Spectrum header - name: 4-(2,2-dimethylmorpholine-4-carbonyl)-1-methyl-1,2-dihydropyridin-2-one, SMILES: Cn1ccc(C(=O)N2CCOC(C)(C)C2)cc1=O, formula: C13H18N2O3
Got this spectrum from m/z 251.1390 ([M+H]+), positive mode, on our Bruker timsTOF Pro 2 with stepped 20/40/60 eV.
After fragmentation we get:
- abundant: 251.140
- less abundant: 80.050 108.045 109.053 110.060 136.040 138.055
- low abundance: 165.066
CCS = 161.1
